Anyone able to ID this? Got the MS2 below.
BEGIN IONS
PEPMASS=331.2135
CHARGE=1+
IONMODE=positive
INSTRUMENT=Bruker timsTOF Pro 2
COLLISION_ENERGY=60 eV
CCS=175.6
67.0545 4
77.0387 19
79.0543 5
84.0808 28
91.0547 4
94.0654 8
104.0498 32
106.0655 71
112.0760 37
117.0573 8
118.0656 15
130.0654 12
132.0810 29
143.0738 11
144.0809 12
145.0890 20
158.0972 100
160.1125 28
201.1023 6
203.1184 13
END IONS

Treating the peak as [M+H]+ leaves a neutral of 331.2135 - 1.0073 = 330.2062 Da.
Candidates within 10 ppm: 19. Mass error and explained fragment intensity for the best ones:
C18H26N4O2 +2.0 ppm, 100%
C11H23FN10O +6.6 ppm, 73%
C13H24F2N8 -9.0 ppm, 62%
Most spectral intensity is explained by C18H26N4O2; it sits at +2.0 ppm with RDBE 8.
How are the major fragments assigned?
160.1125 C11H14N+, loss of C7H13N3O2
158.0972 C11H12N+, loss of C7H15N3O2
145.0890 C10H11N+, loss of C8H16N3O2
132.0810 C9H10N+, loss of C9H17N3O2
112.0760 C6H10NO+, loss of C12H17N3O
106.0655 C7H8N+, loss of C11H19N3O2
104.0498 C7H6N+, loss of C11H21N3O2
84.0808 C5H10N+, loss of C13H17N3O2; tetrahydropyridinium (piperidine type)
77.0387 C6H5+, loss of C12H22N4O2; phenyl
Matched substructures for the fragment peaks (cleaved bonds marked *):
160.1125 *CC1CCN(c2ccccc2)C1
158.0972 *CC1CCN(c2ccccc2)C1
145.0890 *C1CCN(c2ccccc2)C1
132.0810 *CCN(C*)c1ccccc1
Which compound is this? N1-[(1-phenylpyrrolidin-3-yl)methyl]piperidine-1,4-dicarboxamide, C18H26N4O2, SMILES NC(=O)C1CCN(C(=O)NCC2CCN(c3ccccc3)C2)CC1.
This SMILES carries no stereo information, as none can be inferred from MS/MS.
